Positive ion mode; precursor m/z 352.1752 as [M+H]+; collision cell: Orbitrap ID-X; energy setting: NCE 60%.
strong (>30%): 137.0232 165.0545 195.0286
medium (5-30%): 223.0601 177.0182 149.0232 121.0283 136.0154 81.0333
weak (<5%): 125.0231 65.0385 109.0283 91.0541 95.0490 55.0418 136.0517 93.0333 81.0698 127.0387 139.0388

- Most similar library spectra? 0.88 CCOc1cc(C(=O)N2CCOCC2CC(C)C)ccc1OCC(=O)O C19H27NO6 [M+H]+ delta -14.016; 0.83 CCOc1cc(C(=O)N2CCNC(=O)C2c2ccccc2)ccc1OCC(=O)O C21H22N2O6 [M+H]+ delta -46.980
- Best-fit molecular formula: C18H25NO6
- Any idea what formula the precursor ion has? C18H26NO6+
- MS2 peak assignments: 223.0601 C11H11O5+; 195.0286 C9H7O5+; 177.0182 C9H5O4+; 165.0545 C9H9O3+; 137.0232 C7H5O3+
- Resolved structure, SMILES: CCOc1cc(C(=O)N(C)CC2CCCCO2)ccc1OCC(=O)O
